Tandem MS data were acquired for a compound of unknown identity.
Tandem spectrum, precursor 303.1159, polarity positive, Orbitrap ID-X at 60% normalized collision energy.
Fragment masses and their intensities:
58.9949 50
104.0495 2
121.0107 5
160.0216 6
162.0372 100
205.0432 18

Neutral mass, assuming [M+H]+: 303.1159 - 1.0073 = 302.1086 Da.
25 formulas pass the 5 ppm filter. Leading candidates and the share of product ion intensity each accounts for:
C16H18N2O2S -0.9 ppm, 100%
C7H20FN6O2PS -1.3 ppm, 96%
C11H19ClN6S +1.9 ppm, 97%
C9H15FN8OS +4.2 ppm, 100%
Result: C16H18N2O2S (-0.9 ppm, RDBE 9). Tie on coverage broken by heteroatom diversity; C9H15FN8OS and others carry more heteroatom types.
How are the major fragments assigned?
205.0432 C10H9N2OS+, loss of C6H10O
162.0372 C9H8NS+, loss of C7H11NO2
160.0216 C9H6NS+, loss of C7H13NO2
For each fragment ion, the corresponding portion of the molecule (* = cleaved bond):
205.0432 *NC(=O)c1cnc(-c2ccccc2)s1
162.0372 *c1cnc(-c2ccccc2)s1
160.0216 *c1cnc(-c2ccccc2)s1
The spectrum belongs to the C16H18N2O2S compound CC1(NC(=O)c2cnc(-c3ccccc3)s2)CCOCC1.
